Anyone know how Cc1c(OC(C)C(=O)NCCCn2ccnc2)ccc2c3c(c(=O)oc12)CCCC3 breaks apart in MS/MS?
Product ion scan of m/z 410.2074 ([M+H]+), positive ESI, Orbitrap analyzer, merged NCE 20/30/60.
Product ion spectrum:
s, > 30 %: 112.0757 [C6H10NO+], 113.0835 [C6H11NO+], 342.1697 [C20H24NO4+], 410.2075 [C23H28N3O4+] | m, 5–30 %: 57.0573 [C3H7N+], 181.1210 [C9H15N3O+], 229.1224 [C15H17O2+], 257.1170 [C16H17O3+] | w, ≤ 5 %: 82.0525 [C4H6N2+], 84.0443 [C4H6NO+], 85.0522 [C4H7NO+], 95.0603 [C5H7N2+]
